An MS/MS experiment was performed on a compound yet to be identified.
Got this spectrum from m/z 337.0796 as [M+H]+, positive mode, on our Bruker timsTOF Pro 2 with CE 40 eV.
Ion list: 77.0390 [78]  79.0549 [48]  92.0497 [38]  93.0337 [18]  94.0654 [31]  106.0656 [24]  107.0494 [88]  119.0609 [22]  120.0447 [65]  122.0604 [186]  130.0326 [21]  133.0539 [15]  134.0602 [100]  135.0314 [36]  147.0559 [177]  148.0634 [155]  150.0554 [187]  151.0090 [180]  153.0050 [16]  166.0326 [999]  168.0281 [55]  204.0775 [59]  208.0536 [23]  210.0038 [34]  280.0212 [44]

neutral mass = 336.0715
precursor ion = C14H17N4O2S2+
fragments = 280.0212 C11H10N3O2S2+; 122.0604 C7H8NO+; 120.0447 C7H6NO+; 107.0494 C7H7O+; 94.0654 C6H8N+; 92.0497 C6H6N+; 79.0549 C6H7+; 77.0390 C6H5+
diagnostic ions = 77.0390 = phenyl
formula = C14H16N4O2S2
rdbe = 9
groups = amide; methoxy; aniline nitrogen; thioether; benzene ring
smiles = COc1ccccc1Nc1nnc(SCC(=O)NC2CC2)s1
